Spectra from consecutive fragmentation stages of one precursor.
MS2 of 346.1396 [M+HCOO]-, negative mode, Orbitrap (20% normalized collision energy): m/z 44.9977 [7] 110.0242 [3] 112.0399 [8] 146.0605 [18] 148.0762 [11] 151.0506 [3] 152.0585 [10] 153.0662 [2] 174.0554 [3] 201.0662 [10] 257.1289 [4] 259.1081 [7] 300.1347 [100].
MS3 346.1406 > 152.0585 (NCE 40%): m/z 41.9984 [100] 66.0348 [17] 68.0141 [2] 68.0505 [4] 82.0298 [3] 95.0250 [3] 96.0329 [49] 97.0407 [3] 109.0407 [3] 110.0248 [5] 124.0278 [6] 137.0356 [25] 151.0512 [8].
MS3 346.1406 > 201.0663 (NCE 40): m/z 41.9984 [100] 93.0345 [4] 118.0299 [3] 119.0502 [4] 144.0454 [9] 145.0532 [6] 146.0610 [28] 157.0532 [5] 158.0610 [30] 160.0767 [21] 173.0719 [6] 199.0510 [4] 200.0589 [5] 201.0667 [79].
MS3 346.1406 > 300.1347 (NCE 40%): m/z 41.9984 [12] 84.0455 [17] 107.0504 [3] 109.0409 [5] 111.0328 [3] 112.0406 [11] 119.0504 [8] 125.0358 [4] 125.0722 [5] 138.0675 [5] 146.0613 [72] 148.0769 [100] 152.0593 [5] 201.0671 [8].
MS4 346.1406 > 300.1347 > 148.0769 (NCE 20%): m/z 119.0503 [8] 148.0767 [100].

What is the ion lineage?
C17H20N3O5- -(C10H12NO3)-> C7H8N2O2-
C17H20N3O5- -(CH2O2)-> C16H18N3O3- -(C7H8N2O2)-> C9H10NO-
1. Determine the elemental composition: C16H19N3O3
2. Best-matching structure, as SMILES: CCc1onc(C)c1NC(=O)N1CCc2ccc(O)cc2C1
